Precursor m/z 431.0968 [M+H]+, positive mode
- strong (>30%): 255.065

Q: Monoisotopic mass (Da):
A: 430.0900
Q: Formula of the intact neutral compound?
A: C21H18O10
Q: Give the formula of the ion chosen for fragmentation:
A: C21H19O10+
Q: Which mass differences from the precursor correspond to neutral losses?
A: C6H8O6 (an anhydro-hexuronic acid) to 255.065
Q: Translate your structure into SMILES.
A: O=C(O)C1OC(Oc2cc(O)c3c(=O)cc(-c4ccccc4)oc3c2)C(O)C(O)C1O
Q: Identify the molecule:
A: Chrysin 7-glucuronide
Q: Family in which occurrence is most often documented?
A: Lamiaceae
Q: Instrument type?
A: Orbitrap ID-X
Q: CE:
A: 30% (normalized)
